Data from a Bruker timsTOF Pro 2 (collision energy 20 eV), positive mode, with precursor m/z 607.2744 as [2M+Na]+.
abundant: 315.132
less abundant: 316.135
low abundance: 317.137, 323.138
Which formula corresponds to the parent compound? C15H20N2O4
Parent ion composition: C30H40N4NaO8+
